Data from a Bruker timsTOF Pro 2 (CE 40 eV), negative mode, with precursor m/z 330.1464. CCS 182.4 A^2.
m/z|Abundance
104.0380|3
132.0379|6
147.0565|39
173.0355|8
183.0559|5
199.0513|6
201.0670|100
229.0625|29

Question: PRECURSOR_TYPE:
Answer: [M-H]-
Question: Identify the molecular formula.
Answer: C17H21N3O4
Question: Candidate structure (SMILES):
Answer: Cc1nc2cc(NC(=O)CCC(=O)N3CCCOCC3)ccc2o1
